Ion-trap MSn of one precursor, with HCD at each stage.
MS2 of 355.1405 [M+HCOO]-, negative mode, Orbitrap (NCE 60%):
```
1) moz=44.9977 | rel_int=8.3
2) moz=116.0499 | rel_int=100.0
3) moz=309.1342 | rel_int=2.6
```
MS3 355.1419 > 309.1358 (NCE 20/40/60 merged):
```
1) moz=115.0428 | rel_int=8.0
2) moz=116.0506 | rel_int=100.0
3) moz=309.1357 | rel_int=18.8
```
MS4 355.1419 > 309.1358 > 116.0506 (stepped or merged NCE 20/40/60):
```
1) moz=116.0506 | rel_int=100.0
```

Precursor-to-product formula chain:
C18H19N4O4- -(CH2O2)-> C17H17N4O2- -(C9H11N3O2)-> C8H6N-
formula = C17H18N4O2
smiles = O=C(Nc1cnn(CC2CCCO2)c1)c1ccc2[nH]ccc2c1
